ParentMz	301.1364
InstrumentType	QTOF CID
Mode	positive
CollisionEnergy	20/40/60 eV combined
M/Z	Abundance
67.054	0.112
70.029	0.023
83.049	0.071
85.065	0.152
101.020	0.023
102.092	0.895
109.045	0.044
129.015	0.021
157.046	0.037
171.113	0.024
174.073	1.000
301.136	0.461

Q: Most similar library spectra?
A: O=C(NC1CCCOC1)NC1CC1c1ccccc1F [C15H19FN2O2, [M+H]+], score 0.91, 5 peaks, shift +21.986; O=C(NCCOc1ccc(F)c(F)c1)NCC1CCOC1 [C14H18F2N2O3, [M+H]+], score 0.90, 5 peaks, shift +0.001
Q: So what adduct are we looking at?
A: [M+H]+
Q: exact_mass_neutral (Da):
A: 300.1285
Q: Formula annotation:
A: C14H18F2N2O3
Q: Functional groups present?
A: urea, benzene ring, aryl fluoride
Q: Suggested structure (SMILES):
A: O=C(NCCOc1ccc(F)cc1F)NCC1CCOC1
